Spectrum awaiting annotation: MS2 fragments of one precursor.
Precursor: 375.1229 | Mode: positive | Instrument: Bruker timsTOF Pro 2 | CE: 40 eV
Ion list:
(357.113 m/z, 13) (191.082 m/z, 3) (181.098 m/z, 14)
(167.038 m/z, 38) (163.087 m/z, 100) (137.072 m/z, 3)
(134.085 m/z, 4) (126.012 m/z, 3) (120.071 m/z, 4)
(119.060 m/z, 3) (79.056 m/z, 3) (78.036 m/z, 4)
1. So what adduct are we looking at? [M+H]+
2. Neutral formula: C18H19ClN4O3
3. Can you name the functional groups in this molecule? amide; aniline nitrogen; benzene ring; pyridine; morpholine; aryl chloride
4. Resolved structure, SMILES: c1(NC(=O)c2cc(N3CCOCC3)ccn2)ccc(NC(C)=O)c(Cl)c1
